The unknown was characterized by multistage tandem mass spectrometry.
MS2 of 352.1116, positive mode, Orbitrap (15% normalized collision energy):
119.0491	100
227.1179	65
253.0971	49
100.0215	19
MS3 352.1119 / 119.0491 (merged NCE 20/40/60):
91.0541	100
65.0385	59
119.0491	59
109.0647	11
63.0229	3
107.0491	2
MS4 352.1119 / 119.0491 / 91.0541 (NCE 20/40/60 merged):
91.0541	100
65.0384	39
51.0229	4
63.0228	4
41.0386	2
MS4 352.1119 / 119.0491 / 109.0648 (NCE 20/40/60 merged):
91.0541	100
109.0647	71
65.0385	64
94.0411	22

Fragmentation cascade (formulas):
C19H18N3O2S+, minus C11H11N3OS gives C8H7O+, minus CO gives C7H7+
ADDUCT: [M+H]+
FORMULA: C19H17N3O2S
SMILES: Cc1ccccc1C(=O)Nc1ccccc1NC(=O)Nc1cccs1
